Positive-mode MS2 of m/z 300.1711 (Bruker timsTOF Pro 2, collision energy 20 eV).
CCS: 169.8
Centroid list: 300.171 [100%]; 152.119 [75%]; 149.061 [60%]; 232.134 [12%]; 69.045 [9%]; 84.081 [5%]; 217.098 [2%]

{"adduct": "[M+H]+", "fragments": "232.134 C14H18NO2+, 152.119 C8H14N3+, 149.061 C9H9O2+", "formula": "C17H21N3O2", "groups": "amide; phenol; benzene ring; piperidine; imidazole", "smiles": "C1CN(C(=O)c2ccc(CC)cc2O)CCC1n1ccnc1", "name": "5-ethyl-2-[4-(1H-imidazol-1-yl)piperidine-1-carbonyl]phenol"}
